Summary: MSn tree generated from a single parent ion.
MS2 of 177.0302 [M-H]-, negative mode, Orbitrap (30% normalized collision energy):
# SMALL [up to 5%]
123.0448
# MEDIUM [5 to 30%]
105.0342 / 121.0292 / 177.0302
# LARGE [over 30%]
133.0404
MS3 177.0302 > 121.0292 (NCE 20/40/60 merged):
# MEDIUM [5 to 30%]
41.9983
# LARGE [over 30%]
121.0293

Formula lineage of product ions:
C8H5N2O3- -(CN2O)-> C7H5O2-
FORMULA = C8H6N2O3
SMILES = c1cc2[nH][nH]c(=O)c2cc1C(=O)O
